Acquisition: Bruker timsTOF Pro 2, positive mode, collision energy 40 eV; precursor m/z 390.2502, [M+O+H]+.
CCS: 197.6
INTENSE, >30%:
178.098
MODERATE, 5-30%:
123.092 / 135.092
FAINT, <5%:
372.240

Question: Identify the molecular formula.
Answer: C20H31N5O2
Question: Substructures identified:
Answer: amide; urea; piperazine; imidazole
Question: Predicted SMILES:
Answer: O=C(C)N1CCN(C(=O)NCc2cnc3n2CCCC3)CC12CCCCC2
